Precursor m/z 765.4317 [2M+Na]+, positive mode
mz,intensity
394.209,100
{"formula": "C21H29N3O3", "precursor_ion": "C42H58N6NaO6+", "instrument": "Bruker timsTOF Pro 2", "collision_energy": "20 eV", "ccs": "281.5"}
